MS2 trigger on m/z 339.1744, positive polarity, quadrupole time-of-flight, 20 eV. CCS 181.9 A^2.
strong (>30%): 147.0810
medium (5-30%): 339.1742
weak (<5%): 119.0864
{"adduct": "[M+H]+", "formula": "C17H26N2O3S", "smiles": "C(=O)(c1c(C)cc(C)cc1C)N1CCC(CNS(C)(=O)=O)CC1"}
